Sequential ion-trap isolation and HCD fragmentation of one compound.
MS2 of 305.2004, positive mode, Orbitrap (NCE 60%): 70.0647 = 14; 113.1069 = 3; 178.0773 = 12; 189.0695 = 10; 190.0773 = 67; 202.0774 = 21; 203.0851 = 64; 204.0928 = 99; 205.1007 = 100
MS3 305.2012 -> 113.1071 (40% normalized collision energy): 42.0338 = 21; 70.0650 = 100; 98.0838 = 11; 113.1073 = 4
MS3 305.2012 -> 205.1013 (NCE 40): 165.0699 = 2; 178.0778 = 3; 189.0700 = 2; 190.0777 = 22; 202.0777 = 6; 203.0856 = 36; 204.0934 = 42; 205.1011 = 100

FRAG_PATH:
C21H25N2+ -(C15H12)-> C6H13N2+
C21H25N2+ -(C5H12N2)-> C16H13+
1. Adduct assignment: [M+H]+
2. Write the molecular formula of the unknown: C21H24N2
3. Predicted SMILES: CN1CCN(CC2c3ccccc3C=Cc3ccccc32)CC1
